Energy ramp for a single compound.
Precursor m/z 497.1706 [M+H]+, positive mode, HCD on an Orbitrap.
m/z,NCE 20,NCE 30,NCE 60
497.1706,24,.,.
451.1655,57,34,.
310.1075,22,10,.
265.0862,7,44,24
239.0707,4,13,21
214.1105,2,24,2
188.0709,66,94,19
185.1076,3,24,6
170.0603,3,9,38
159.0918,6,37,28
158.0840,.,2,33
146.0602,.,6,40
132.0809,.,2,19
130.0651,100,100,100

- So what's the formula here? C29H24N2O6
- Class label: Phenylpropanoids and polyketides / Neoflavonoids
- Which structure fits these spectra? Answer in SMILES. CC(Oc1ccc2c(-c3ccccc3)cc(=O)oc2c1)C(=O)NC(Cc1c[nH]c2ccccc12)C(=O)O
- Name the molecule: EiM07-19711
